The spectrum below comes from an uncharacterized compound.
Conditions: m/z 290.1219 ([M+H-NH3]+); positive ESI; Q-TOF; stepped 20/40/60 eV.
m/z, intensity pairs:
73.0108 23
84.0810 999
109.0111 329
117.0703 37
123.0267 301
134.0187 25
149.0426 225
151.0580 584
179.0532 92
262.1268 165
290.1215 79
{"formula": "C16H22N2O2S", "smiles": "CC(CSc1ccccc1)C(=O)N1CCCCC1C(N)=O"}
